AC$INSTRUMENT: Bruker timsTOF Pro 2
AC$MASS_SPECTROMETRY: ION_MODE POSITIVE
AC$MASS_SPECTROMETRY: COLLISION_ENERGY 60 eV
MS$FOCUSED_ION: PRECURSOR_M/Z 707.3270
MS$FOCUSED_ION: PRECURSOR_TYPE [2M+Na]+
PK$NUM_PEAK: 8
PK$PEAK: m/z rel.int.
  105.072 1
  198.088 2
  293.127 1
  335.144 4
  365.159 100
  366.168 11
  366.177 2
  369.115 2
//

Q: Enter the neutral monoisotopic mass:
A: 342.1692
Q: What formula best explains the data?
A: C18H22N4O3
Q: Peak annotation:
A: 365.159 C18H22N4NaO3+
Q: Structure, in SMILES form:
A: C(=O)(c1nc(C)oc1C)N1CC2CCCC2(c2nnc(C3CC3)o2)C1
